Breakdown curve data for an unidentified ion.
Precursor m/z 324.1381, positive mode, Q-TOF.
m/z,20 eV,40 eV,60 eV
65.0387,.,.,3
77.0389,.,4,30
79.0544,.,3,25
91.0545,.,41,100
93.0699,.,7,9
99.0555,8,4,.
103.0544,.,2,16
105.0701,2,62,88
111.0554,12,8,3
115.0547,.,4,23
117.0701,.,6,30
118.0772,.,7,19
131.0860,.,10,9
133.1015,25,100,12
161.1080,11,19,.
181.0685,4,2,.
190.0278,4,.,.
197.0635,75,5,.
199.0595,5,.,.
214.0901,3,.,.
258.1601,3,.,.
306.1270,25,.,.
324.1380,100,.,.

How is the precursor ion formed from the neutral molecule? [M+H]+. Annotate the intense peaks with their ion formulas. 306.1270 C15H20N3O2S+, 197.0635 C10H13O2S+, 133.1015 C10H13+, 131.0860 C10H11+, 118.0772 C9H10+, 117.0701 C9H9+, 115.0547 C9H7+, 111.0554 C5H7N2O+. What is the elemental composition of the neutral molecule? C15H21N3O3S. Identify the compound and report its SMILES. C(Cc1nc(C)no1)NS(=O)(=O)c1ccc(C(C)(C)C)cc1.
